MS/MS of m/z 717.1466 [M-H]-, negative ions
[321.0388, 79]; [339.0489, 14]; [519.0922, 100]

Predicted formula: C36H30O16. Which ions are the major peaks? 519.0922 C27H19O11-. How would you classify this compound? Phenylpropanoids and polyketides > 2-arylbenzofuran flavonoids. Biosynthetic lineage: Shikimates and Phenylpropanoids / Lignans. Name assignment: Salvianolic acid B. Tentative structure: O=C(C=Cc1ccc(O)c2c1C(C(=O)OC(Cc1ccc(O)c(O)c1)C(=O)O)C(c1ccc(O)c(O)c1)O2)OC(Cc1ccc(O)c(O)c1)C(=O)O. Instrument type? Orbitrap ID-X. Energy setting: NCE 20%.
